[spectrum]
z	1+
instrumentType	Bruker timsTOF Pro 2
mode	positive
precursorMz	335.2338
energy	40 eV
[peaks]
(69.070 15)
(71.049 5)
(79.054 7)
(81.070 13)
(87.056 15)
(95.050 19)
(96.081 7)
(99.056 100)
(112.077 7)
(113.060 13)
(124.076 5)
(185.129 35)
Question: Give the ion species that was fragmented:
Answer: [M+H]+
Question: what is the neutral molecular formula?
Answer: C19H30N2O3
Question: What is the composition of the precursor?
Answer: C19H31N2O3+
Question: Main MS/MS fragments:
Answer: 185.129 C9H17N2O2+; 113.060 C6H9O2+; 99.056 C4H7N2O+; 96.081 C6H10N+; 95.050 C6H7O+; 87.056 C3H7N2O+; 81.070 C6H9+; 69.070 C5H9+
Question: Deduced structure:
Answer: CC(C)(C)c1ccccc1OCCNC(=O)N1CC(C(C)(C)O)C1
